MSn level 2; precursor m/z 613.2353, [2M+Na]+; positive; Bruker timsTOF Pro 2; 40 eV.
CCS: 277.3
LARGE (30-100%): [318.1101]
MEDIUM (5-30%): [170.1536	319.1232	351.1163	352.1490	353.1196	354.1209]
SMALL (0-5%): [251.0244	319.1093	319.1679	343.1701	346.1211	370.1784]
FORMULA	C15H18FNO4
